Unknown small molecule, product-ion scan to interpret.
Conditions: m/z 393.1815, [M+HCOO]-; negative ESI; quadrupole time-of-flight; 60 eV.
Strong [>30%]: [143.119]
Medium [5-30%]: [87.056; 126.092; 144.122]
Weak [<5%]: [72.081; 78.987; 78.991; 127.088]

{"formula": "C14H28N4O4S", "smiles": "C(C)(CC)NC(=O)C(C)NC(=O)NC1CCN(S(C)(=O)=O)CC1"}
